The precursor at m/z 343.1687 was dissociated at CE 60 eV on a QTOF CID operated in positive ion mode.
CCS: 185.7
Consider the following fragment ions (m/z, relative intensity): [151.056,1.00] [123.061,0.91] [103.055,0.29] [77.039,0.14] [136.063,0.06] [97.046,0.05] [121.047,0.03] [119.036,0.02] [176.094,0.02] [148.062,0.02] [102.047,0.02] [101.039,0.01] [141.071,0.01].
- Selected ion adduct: [M+H]+
- What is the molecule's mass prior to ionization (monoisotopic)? 342.1604
- PRECURSOR_FORMULA: C17H20FN6O+
- Which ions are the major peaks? 151.056 C9H8FO+, 123.061 C8H8F+
- m/z 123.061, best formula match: C8H8F+
- What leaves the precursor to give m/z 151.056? C8H12N6
- Determine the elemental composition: C17H19FN6O
- Unsaturation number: 11
- Anyone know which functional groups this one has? amide, aniline nitrogen, benzene ring, imidazole, pyrimidine, aryl fluoride
- SMILES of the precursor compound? Cc1cc(C(=O)NCCCn2cnc3c(N)ncnc32)cc(C)c1F
